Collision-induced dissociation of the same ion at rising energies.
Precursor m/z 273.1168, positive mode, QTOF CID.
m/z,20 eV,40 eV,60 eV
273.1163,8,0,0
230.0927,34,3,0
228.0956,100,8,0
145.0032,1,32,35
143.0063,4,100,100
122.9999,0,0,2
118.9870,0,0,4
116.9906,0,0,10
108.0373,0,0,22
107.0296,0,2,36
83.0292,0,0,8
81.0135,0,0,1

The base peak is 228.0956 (C12H16ClFN+) when the collision energy is low and 143.0063 (C7H5ClF+) when it is high.
1. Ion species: [M+H]+
2. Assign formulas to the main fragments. 228.0956 C12H16ClFN+; 143.0063 C7H5ClF+; 108.0373 C7H5F+; 107.0296 C7H4F+
3. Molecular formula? C13H18ClFN2O
4. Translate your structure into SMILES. CC(C)(C)C(NCc1cc(F)ccc1Cl)C(N)=O
